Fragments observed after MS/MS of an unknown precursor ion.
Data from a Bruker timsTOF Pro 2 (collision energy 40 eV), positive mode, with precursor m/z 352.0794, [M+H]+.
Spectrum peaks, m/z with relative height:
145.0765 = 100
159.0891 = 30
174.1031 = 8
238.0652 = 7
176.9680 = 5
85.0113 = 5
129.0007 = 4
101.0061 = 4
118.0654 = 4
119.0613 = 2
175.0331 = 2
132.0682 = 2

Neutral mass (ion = [M+H]+): 352.0794 - 1.0073 = 351.0721 Da.
Searched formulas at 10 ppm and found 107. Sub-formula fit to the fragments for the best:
C12H18FN3O4S2 -0.4 ppm, 100%
C10H12F3N7O2S -1.2 ppm, 100%
C13H22NO4PS2 -1.9 ppm, 100%
C14H22ClNO3S2 -2.4 ppm, 100%
C15H17N3O3S2 +2.8 ppm, 100%
Tie-break: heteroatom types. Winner C15H17N3O3S2 (+2.8 ppm, RDBE 9); runner-up C12H18FN3O4S2 needs more element kinds.
Explaining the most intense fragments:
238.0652 C10H12N3O2S+, loss of C5H6OS
176.9680 C5H5O3S2+, loss of C10H13N3
174.1031 C10H12N3+, loss of C5H6O3S2
145.0765 C9H9N2+, loss of C6H9NO3S2
85.0113 C4H5S+, loss of C11H13N3O3S
Proposed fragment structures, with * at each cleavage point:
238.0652 *S(=O)(=O)NCCc1nn(C)c2ccccc12
176.9680 *S(=O)(=O)c1sccc1OC
174.1031 *NCCc1nn(C)c2ccccc12
145.0765 *Cc1nn(C)c2ccccc12
Pretty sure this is 3-methoxy-N-[2-(1-methyl-1H-indazol-3-yl)ethyl]thiophene-2-sulfonamide, C15H17N3O3S2, SMILES COc1ccsc1S(=O)(=O)NCCc1nn(C)c2ccccc12.
